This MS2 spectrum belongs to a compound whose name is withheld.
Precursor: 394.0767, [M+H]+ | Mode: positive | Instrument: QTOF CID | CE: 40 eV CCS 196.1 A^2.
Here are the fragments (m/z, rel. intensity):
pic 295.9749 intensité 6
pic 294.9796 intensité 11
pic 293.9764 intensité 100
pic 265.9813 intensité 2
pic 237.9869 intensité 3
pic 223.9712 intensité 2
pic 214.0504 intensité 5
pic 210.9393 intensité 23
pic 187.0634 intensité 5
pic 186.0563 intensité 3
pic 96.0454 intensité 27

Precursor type [M+H]+; M(neutral) = 394.0767 - 1.0073 = 393.0694 Da.
The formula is C17H20BrN3O3 (+1.6 ppm, RDBE 9).
Fragment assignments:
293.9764 C12H9BrNO3+, loss of C5H12N2
214.0504 C12H8NO3+, loss of C5H13BrN2
210.9393 C8H4BrO2+, loss of C9H17N3O
187.0634 C11H9NO2+, loss of C6H12BrN2O
96.0454 C5H6NO+, loss of C12H15BrN2O2
The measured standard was 3-bromo-N-methyl-4-[(5-methyl-1,2-oxazol-3-yl)methoxy]-N-(pyrrolidin-3-yl)benzamide (C17H20BrN3O3), SMILES Cc1cc(COc2ccc(C(=O)N(C)C3CCNC3)cc2Br)no1.
